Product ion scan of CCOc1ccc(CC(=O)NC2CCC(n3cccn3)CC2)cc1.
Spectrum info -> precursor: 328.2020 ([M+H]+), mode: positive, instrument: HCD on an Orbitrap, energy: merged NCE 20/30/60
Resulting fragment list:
**+++ (>30%)** 328.202 [C19H26N3O2+]; 107.049 [C7H7O+]; 166.134 [C9H16N3+]; 135.080 [C9H11O+]; 81.070 [C6H9+]; 260.164 [C16H22NO2+]; 149.107 [C9H13N2+]
**++ (5-30%)** 69.044 [C3H5N2+]; 180.102 [C10H14NO2+]; 98.096 [C6H12N+]; 56.049 [C3H6N+]
**+ (<5%)** 79.054 [C6H7+]
